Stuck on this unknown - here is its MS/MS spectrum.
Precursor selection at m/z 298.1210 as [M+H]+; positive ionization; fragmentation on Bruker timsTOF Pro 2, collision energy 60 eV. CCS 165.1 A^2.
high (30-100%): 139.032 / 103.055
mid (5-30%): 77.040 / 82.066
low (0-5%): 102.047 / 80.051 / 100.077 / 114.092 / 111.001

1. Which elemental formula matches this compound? C15H20ClNO3
2. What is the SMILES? c1(CC(=O)N2CC(OC)CC2CO)cccc(C)c1Cl
3. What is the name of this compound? 2-(2-chloro-3-methylphenyl)-1-[(2S,4S)-2-(hydroxymethyl)-4-methoxypyrrolidin-1-yl]ethan-1-one
